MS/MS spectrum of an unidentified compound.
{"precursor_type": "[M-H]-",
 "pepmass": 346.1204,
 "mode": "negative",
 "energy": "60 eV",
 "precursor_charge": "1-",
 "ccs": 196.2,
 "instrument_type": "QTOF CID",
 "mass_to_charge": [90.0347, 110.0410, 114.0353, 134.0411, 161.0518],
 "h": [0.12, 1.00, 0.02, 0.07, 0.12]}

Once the [M-H]- adduct is accounted for, M = 346.1204 + 1.0073 = 347.1277 Da.
75 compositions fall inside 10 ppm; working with C17H18FN3O4 (-1.3 ppm; RDBE 10).
Product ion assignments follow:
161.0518 C9H6FN2-, loss of C8H11NO4
90.0347 C6H4N-, loss of C11H13FN2O4
Interpreted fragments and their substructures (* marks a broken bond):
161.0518 *c1ccn(-c2cccc(F)c2)n1
Compound: O=C(O)CN(C(=O)c1ccn(-c2cccc(F)c2)n1)C1CCOCC1; Formula: C17H18FN3O4
